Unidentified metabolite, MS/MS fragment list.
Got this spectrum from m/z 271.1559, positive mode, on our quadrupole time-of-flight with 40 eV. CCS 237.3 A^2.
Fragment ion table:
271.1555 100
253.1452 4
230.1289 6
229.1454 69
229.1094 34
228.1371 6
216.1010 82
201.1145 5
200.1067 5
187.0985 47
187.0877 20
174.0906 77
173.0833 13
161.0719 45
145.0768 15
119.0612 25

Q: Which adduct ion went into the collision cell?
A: [M+H]+
Q: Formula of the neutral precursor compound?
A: C15H18N4O
Q: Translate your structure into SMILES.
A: CC(=O)Nc1cccc(-c2nnc3n2CCCCC3)c1
Q: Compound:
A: N-(3-{5H,6H,7H,8H,9H-[1,2,4]triazolo[4,3-a]azepin-3-yl}phenyl)acetamide
